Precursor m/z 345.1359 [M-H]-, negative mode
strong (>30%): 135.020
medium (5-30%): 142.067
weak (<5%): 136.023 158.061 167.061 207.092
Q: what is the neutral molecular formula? C20H18N4O2. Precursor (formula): C20H17N4O2-. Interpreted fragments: 158.061 C10H8NO-; 142.067 C10H8N-; 135.020 C6H3N2O2-. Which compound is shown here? N-[3-(3-cyanopropoxy)pyridin-2-yl]-2-methylquinoline-4-carboxamide. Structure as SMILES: Cc1cc(C(=O)Nc2ncccc2OCCCC#N)c2ccccc2n1. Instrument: Bruker timsTOF Pro 2. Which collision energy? 60 eV. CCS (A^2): 185.3.
